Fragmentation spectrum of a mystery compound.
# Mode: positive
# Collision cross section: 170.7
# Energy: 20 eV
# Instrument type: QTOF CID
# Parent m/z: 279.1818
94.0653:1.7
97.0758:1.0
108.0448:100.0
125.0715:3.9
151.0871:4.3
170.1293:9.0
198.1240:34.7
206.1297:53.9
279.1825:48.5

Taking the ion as [M+H]+, the neutral mass is 279.1818 - 1.0073 = 278.1745 Da.
Formula: C14H22N4O2, +0.9 ppm, RDBE 6 (one of 8 candidates at 10 ppm).
Given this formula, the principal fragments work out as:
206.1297 C11H16N3O+, loss of C3H7NO
198.1240 C9H16N3O2+, loss of C5H7N
170.1293 C8H16N3O+, loss of C6H7NO
151.0871 C8H11N2O+, loss of C6H12N2O
125.0715 C6H9N2O+, loss of C8H14N2O
108.0448 C6H6NO+, loss of C8H17N3O
Fragmentation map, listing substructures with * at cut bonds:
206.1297 *CN1CCN(C(=O)c2cccn2C)CC1
198.1240 *C(=O)N1CCN(CC(=O)N(C)C)CC1
170.1293 *N1CCN(CC(=O)N(C)C)CC1
108.0448 *C(=O)c1cccn1C
Taken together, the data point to N,N-dimethyl-2-[4-(1-methyl-1H-pyrrole-2-carbonyl)piperazin-1-yl]acetamide (C14H22N4O2; CN(C)C(=O)CN1CCN(C(=O)c2cccn2C)CC1).
